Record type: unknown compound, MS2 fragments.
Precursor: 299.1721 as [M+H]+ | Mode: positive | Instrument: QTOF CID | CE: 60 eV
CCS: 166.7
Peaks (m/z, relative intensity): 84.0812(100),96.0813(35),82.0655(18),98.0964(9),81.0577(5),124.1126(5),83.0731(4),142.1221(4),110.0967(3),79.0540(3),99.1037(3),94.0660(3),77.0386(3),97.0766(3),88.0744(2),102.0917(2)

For [M+H]+ the neutral molecule weighs 299.1721 - 1.0073 = 298.1648.
Mass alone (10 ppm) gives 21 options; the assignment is C13H22N4O4, error +2.4 ppm, RDBE 5.
MS2 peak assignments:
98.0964 C6H12N+, loss of C7H11N3O4
96.0813 C6H10N+, loss of C7H13N3O4
84.0812 C5H10N+, loss of C8H13N3O4
82.0655 C5H8N+, loss of C8H15N3O4
81.0577 C5H7N+, loss of C8H16N3O4
Fragment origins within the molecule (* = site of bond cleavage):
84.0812 *C1CCN(*)C1C
82.0655 *C1CCN(*)C1C
81.0577 *C1CCN(*)C1C
The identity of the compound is C(=O)(Cn1nc(C)oc1=O)N1CCC(N(C)CCO)C1C, formula C13H22N4O4.
